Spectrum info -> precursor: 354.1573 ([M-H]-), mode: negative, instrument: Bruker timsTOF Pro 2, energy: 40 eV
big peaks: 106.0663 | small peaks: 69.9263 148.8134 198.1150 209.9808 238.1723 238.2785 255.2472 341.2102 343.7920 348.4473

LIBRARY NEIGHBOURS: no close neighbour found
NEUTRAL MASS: 355.1644
FORMULA: C18H21N5O3
FRAGMENTS: 106.0663 C7H8N-
GROUPS: amide, lactam, benzene ring
SMILES: c1(C)ccc(N2N=C(C(=O)NC3CC(=O)N(C4CC4)C3)NCC2=O)cc1
